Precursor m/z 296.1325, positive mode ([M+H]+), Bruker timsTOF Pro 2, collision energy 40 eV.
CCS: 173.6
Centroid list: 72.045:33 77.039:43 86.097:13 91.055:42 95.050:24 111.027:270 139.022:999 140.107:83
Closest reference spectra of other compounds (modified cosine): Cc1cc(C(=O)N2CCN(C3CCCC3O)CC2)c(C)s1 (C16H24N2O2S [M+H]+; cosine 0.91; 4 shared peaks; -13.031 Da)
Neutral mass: 295.1242
Which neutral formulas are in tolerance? C15H19ClFN3 (+0.2 ppm), C11H20F2N3O2P (-3.0 ppm), C15H21NO3S (+3.4 ppm), C14H24Cl2FN (-6.0 ppm), C10H19F2N5OS (-8.9 ppm); 21 CHNOPSFCl formulas within 10 ppm
Deduce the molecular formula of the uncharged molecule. C15H21NO3S
What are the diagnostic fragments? 77.039 = phenyl
Rings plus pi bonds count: 6
What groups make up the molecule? amide, sulfone, benzene ring
Output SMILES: Cc1cccc(S(=O)(=O)CCC(=O)NC2CCCC2)c1
